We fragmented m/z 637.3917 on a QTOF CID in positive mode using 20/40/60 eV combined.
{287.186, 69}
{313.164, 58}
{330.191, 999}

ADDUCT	[2M+Na]+
NEUTRAL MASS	307.2008
FORMULA	C15H25N5O2
FRAGMENTS	330.191 C15H25N5NaO2+, 313.164 C15H22N4NaO2+
SMILES	CCCCC(NC(N)=O)C(=O)N1CCCC(c2ccn[nH]2)C1
